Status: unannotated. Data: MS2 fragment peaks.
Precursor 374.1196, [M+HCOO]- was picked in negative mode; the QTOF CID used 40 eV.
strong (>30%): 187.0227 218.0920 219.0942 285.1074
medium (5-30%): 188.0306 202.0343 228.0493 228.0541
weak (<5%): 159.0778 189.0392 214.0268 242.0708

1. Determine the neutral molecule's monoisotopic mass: 329.1212
2. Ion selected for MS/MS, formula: C13H15F3N7O3-
3. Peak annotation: 285.1074 C11H12F3N6-; 228.0493 C8H5F3N5-; 202.0343 C6H3F3N5-; 187.0227 C6H2F3N4-
4. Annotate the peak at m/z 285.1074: C11H12F3N6-
5. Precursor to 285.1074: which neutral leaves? C2H3NO3
6. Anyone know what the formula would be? C12H14F3N7O
7. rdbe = 8
8. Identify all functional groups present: aniline nitrogen; urea; trifluoromethyl
9. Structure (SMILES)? C1CN(c2ccc3nnc(C(F)(F)F)n3n2)CCCN1C(N)=O
